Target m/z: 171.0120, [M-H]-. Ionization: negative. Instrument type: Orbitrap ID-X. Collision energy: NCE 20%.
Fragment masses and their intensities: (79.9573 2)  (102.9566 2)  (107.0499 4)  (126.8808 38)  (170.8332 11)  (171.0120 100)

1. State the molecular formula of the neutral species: C7H8O3S
2. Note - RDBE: 4
